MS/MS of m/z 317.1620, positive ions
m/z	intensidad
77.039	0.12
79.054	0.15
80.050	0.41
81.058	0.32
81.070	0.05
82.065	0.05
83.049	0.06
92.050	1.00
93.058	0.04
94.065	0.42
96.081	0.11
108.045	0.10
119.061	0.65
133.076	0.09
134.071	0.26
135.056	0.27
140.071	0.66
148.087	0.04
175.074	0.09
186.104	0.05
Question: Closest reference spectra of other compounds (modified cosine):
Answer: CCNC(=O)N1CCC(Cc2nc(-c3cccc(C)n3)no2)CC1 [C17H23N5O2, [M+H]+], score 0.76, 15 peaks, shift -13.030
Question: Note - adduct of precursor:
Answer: [M+H]+
Question: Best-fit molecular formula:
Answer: C16H20N4O3
Question: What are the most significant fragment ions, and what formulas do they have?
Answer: 140.071 C7H10NO2+, 135.056 C7H7N2O+, 134.071 C7H8N3+, 119.061 C7H7N2+, 94.065 C6H8N+, 92.050 C6H6N+, 81.058 C5H7N+, 80.050 C5H6N+
Question: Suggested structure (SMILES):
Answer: C(c1nc(-c2cccc(C)n2)no1)C1CCN(C(=O)OC)CC1
Question: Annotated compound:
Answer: methyl 4-{[3-(6-methylpyridin-2-yl)-1,2,4-oxadiazol-5-yl]methyl}piperidine-1-carboxylate
Question: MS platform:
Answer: Bruker timsTOF Pro 2
Question: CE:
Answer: 60 eV
